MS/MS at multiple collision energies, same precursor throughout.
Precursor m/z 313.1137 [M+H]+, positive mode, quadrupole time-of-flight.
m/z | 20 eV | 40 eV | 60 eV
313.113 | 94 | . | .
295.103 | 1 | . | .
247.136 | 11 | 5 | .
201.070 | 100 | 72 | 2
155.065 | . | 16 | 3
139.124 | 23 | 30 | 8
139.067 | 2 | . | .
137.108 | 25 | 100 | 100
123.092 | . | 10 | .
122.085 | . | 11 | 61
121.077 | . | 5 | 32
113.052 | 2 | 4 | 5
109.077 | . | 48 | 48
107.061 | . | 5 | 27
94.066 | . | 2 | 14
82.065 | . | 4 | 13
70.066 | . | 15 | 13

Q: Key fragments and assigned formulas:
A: 201.070 C8H13N2O2S+, 139.124 C8H15N2+
Q: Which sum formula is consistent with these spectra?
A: C13H17FN4O2S
Q: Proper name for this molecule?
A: 3,5-diethyl-N-(3-fluoropyridin-2-yl)-1-methyl-1H-pyrazole-4-sulfonamide
Q: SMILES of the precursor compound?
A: CCc1nn(C)c(CC)c1S(=O)(=O)Nc1ncccc1F
